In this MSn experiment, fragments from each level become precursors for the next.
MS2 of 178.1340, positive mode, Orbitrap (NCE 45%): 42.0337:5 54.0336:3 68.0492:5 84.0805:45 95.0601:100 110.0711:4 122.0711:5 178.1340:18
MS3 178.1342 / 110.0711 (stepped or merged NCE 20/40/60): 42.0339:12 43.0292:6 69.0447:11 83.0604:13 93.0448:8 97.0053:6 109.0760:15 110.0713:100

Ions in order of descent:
C10H16N3+, minus C5H8 gives C5H8N3+
adduct	[M+H]+
formula	C10H15N3
class	Organonitrogen compounds / Amines
name	Modaline
smiles	c1cnc(N2CCCCC2)c(C)n1
